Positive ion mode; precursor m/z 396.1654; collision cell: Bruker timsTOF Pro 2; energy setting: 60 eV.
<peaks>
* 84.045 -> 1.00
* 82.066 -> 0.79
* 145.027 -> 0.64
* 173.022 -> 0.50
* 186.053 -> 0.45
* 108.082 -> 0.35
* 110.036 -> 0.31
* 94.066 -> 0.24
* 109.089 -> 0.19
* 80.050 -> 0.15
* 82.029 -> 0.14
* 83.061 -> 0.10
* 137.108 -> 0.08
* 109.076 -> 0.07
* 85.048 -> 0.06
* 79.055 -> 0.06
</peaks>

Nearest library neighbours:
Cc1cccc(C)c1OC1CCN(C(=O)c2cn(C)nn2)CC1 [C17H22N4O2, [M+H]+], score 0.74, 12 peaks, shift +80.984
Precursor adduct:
[M+H]+
Neutral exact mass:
395.1569
Possible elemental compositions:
C13H23F6N5S (+0.7 ppm), C17H25ClF3N3O2 (-1.6 ppm), C18H20F3N5O2 (+3.1 ppm), C23H23ClFN3 (+4.2 ppm), C16H19F6N5 (+9.3 ppm); 105 CHNOPSFCl formulas within 10 ppm
Which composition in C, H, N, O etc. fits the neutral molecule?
C18H20F3N5O2
Write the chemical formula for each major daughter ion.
145.027 C7H4F3+; 84.045 C4H6NO+; 82.066 C5H8N+
Anyone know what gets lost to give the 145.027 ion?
C11H17N5O2
Double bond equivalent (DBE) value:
10
Compound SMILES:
c1(C(=O)N2CCC(N(C)C(=O)c3ccc(C(F)(F)F)cc3)CC2)cn(C)nn1
